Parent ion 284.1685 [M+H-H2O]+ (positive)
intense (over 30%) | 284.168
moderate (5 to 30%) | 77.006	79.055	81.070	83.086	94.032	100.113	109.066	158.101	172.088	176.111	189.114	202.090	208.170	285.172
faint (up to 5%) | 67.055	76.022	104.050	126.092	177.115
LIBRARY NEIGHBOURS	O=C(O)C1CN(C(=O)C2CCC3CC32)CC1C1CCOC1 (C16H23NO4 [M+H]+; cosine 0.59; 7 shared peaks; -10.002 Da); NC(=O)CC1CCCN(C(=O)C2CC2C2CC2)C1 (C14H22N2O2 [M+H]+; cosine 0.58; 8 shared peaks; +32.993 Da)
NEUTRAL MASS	301.1712
FORMULA	C15H27NO3S
FRAGMENTS	208.170 C13H22NO+, 176.111 C8H18NOS+, 100.113 C6H14N+, 81.070 C6H9+, 77.006 C2H5OS+
SMILES	CCC1(CC)CN(C(=O)CC2(O)CCCC2)CCS1=O
INSTRUMENT	Bruker timsTOF Pro 2
COLLISION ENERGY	20/40/60 eV combined
CCS	165.6
